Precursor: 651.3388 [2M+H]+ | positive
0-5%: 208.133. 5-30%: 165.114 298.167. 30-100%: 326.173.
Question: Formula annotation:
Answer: C16H19N7O
Question: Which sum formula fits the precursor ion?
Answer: C32H39N14O2+
Question: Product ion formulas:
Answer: 326.173 C16H20N7O+; 165.114 C8H13N4+
Question: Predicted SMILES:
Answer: CC(C)c1nnc2n1CCN(C(=O)Cn1nnc3ccccc31)C2
Question: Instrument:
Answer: Bruker timsTOF Pro 2
Question: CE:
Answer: 20/40/60 eV combined
Question: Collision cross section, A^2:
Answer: 232.0
